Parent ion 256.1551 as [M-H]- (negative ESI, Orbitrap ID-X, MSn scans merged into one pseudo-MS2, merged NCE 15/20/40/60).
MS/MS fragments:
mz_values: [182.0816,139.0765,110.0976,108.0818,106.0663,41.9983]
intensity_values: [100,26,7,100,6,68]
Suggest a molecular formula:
C13H23NO4
Peak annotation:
182.0816 C9H12NO3-, 108.0818 C7H10N-, 41.9983 CNO-
Structural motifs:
carboxylic acid, carbamate
Translate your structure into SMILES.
CC(C)(C)OC(=O)NC(CC1CCCC1)C(=O)O
